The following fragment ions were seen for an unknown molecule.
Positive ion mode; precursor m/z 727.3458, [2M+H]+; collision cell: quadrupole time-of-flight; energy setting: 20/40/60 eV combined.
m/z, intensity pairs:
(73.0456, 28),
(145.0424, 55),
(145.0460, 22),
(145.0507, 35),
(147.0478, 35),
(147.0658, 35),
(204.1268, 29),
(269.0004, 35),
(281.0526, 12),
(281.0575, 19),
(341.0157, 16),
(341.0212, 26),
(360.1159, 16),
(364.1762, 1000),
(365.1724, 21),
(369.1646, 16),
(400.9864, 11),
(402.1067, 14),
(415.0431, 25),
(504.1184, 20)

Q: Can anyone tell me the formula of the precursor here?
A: C40H43N10O4+
Q: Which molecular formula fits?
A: C20H21N5O2
Q: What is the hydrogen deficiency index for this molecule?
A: 13
Q: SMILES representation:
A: c1ncccc1CCC(=O)NC1CCN(C(=O)c2cccc3[nH]ncc23)C1
